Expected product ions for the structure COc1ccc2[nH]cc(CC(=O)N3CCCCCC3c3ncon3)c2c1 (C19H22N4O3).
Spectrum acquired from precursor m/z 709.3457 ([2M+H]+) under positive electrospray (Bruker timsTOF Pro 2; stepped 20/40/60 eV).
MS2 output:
Dominant: 355.1775 [C19H23N4O3+],168.1137 [C8H14N3O+]
Intermediate: 160.0761 [C10H10NO+],98.0972 [C6H12N+]
Minor: 285.1597 [C17H21N2O2+],312.1705
